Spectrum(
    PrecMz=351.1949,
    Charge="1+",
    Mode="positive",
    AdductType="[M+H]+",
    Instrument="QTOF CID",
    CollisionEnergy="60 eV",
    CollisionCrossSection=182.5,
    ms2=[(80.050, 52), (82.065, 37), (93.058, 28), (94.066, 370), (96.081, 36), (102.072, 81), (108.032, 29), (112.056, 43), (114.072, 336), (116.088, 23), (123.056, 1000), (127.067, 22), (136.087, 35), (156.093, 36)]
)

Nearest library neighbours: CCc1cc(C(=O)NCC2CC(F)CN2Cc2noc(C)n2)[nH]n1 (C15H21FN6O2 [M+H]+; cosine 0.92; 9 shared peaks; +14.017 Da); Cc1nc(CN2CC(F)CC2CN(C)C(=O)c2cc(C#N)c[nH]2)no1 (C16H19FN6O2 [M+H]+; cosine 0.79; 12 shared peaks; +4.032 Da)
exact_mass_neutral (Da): 350.1867
So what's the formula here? C16H23FN6O2
Fragment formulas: 123.056 C6H7N2O+; 114.072 C6H9FN+; 94.066 C6H8N+
Connectivity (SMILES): CCc1cc(C(=O)N(C)CC2CC(F)CN2Cc2noc(C)n2)[nH]n1
